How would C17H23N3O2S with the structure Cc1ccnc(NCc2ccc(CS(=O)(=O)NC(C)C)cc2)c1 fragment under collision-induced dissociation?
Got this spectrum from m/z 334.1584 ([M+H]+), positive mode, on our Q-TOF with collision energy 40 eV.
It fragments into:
108.069:100[C6H8N2+] 104.063:89[C8H8+] 105.071:73[C8H9+] 211.124:32[C14H15N2+] 91.056:26[C7H7+] 212.131:20[C14H16N2+] 103.055:17[C8H7+] 119.051:15
CCS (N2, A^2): 178.6
